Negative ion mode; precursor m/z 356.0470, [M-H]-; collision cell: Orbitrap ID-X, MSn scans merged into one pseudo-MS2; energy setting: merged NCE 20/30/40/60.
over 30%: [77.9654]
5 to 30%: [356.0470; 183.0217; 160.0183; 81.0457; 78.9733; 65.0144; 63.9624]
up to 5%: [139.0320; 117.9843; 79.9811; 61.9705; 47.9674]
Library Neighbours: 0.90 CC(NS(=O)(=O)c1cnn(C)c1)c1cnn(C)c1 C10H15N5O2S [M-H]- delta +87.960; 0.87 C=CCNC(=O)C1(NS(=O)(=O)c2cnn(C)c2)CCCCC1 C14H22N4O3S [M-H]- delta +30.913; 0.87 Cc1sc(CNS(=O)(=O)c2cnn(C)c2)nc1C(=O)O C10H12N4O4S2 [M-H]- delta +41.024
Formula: C14H16ClN3O4S
Fragments: 183.0217 C9H8ClO2-; 160.0183 C4H6N3O2S-; 81.0457 C4H5N2-; 78.9733 HNO2S-; 77.9654 NO2S-; 65.0144 C3HN2-; 63.9624 O2S-; 61.9705 NOS-
Groups: carboxylic acid; sulfonamide; benzene ring; pyrazole; aryl chloride
Smiles: Cn1cc(S(=O)(=O)NCC(Cc2cccc(Cl)c2)C(=O)O)cn1
